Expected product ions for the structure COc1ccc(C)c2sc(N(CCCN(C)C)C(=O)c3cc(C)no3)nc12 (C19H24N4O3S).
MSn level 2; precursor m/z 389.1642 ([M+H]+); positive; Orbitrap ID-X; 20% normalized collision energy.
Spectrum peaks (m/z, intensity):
- major, 30-100%: 344.107 [C17H18N3O3S+] 389.165 [C19H25N4O3S+]
- moderate, 5-30%: 86.096 [C5H12N+] 282.078
- minor, 0-5%: 58.065 [C3H8N+] 84.080 235.091 [C12H15N2OS+] 344.154
